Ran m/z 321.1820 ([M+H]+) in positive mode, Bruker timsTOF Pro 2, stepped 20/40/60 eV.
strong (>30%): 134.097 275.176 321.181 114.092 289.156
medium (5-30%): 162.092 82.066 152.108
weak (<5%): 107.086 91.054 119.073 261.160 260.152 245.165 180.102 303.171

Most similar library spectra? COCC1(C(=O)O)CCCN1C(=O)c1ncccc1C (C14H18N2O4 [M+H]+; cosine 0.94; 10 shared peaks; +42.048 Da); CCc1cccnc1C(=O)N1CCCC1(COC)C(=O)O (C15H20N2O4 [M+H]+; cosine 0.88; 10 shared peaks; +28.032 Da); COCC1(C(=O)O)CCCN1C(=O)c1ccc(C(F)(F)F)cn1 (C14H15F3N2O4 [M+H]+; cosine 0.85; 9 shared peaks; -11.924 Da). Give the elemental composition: C17H24N2O4. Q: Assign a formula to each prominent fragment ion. 275.176 C16H23N2O2+, 134.097 C9H12N+, 114.092 C6H12NO+. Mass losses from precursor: CH2O2 (formic acid (or H2O + CO)) to 275.176. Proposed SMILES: COCC1(C(=O)O)CCCN1C(=O)c1ccc(C(C)(C)C)cn1.
